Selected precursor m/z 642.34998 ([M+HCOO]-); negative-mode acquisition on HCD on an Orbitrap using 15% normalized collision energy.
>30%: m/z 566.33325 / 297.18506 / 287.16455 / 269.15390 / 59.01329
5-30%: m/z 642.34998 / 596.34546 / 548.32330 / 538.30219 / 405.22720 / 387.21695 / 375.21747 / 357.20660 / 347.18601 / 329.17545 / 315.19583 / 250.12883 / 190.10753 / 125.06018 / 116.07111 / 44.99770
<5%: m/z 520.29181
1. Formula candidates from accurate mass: C27H53ClF5N3OS (0.0 ppm), C27H54Cl2FN7S (-0.8 ppm), C31H51NO10 (+0.8 ppm), C25H52F4N3O6P (-2.0 ppm), C21H48F4N9O4P (+2.5 ppm); 114 CHNOPSFCl formulas within 5 ppm
2. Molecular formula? C31H51NO10
3. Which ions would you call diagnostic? 59.01329 = acetate or sugar cross-ring ion
4. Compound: Mycaminosyltylonolide
5. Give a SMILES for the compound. CCC1OC(=O)CC(O)C(C)C(OC2OC(C)C(O)C(N(C)C)C2O)C(CC=O)CC(C)C(=O)C=CC(C)=CC1CO
